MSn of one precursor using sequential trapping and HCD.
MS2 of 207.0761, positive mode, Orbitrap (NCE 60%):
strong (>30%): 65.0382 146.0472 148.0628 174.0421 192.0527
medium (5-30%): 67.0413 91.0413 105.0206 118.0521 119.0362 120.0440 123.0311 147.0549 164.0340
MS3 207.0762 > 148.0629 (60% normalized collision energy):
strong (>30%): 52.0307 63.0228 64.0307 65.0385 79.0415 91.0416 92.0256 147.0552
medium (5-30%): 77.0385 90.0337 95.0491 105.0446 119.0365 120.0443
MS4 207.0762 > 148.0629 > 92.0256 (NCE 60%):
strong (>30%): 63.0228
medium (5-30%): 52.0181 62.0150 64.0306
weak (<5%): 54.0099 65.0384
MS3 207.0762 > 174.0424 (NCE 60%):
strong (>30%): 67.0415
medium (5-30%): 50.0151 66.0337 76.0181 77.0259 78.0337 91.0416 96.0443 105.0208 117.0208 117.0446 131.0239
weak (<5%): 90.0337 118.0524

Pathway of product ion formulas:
C10H11N2O3+ -(C2H3O2)-> C8H8N2O+ -(C2H4N2)-> C6H4O+
C10H11N2O3+ -(CH5O)-> C9H6N2O2+
Adduct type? [M+H]+. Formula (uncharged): C10H10N2O3. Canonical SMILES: CN(C)c1nc2cccc(C(=O)O)c2o1.
